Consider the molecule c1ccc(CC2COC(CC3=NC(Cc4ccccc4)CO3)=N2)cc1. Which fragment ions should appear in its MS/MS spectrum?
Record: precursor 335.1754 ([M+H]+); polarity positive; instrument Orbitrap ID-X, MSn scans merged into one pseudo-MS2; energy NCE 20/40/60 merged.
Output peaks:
MZ: 63.0228, rel_int: 14;
MZ: 65.0385, rel_int: 15;
MZ: 89.0385, rel_int: 22;
MZ: 91.0541, rel_int: 42;
MZ: 115.0541, rel_int: 95;
MZ: 117.0697, rel_int: 92;
MZ: 202.0863, rel_int: 15;
MZ: 335.1753, rel_int: 100
